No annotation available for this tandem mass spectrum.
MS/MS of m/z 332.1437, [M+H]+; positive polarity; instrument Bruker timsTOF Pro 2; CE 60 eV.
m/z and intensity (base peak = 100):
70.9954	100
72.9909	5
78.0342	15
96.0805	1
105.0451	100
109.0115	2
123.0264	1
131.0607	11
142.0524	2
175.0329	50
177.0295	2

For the [M+H]+ case the neutral comes to 332.1437 - 1.0073 = 331.1364 Da.
We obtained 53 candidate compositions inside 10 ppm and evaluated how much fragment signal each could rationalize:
C17H21N3O2S +2.9 ppm, 97%
C14H19F2N3O4 +6.2 ppm, 99%
C10H18FN9OS +7.6 ppm, 98%
Coverage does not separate C17H21N3O2S from C14H19F2N3O4; the formula is C17H21N3O2S (+2.9 ppm, RDBE 9).
Fragment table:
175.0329 C9H7N2S+, loss of C8H15NO2
78.0342 C5H4N+, loss of C12H18N2O2S
Compound: COC(=O)CN(Cc1csc(-c2ccccn2)n1)C1CCCC1; Formula: C17H21N3O2S
